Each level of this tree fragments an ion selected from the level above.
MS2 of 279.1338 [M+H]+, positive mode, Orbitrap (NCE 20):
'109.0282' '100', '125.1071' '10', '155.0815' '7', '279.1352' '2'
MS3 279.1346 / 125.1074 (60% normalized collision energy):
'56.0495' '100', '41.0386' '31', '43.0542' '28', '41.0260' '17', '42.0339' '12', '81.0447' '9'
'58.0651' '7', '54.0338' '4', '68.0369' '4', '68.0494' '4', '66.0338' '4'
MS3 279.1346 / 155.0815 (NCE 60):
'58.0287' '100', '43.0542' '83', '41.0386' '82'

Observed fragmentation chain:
C14H19N2O4+, minus C7H6O4 gives C7H13N2+
C14H19N2O4+, minus C7H8O2 gives C7H11N2O2+
1. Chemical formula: C14H18N2O4
2. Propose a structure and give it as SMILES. CCCN(C(=O)c1occc1C)C1CC(=O)N(C)C1=O
